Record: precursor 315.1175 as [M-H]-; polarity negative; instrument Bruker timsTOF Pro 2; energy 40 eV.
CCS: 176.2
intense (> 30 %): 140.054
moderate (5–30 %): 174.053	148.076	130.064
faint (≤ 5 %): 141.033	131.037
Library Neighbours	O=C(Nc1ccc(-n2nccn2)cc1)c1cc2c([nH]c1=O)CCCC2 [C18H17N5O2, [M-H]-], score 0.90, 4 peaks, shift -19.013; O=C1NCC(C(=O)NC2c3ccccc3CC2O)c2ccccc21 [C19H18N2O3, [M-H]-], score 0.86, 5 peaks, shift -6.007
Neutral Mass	316.1245
Formula	C17H20N2O2S
Fragments	148.076 C9H10NO-, 140.054 C7H10NS-, 130.064 C9H8N-
Groups	amide, phenol, benzene ring, thiazole
Smiles	CC(C)Cc1ncc(C(=O)N2CCCc3cccc(O)c32)s1
